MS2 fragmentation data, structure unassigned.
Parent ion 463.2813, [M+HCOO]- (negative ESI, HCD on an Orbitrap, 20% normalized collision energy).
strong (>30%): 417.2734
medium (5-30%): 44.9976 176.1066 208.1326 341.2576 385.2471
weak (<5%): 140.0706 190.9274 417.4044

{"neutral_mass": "418.2832", "fragments": "44.9976 CHO2-", "formula": "C24H38N2O4", "rdbe": "7", "smiles": "COC(=O)C(CC(C)C)NC(=O)C(CC(C)C)NC(=O)c1ccc(C(C)(C)C)cc1"}
